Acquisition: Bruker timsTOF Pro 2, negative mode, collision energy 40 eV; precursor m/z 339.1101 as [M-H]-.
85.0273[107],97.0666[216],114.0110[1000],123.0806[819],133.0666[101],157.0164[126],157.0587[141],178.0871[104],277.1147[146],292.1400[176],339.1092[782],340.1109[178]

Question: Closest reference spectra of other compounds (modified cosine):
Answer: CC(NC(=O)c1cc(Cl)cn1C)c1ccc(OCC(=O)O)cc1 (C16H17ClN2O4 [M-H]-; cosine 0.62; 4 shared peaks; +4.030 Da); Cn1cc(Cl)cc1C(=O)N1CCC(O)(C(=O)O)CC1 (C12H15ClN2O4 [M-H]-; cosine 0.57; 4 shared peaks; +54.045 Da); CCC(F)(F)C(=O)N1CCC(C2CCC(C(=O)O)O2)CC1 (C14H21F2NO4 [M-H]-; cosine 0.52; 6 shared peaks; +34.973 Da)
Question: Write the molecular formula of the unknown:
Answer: C16H21ClN2O4
Question: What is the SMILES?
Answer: Cn1cc(Cl)cc1C(=O)N1CCC(C2CCC(C(=O)O)O2)CC1
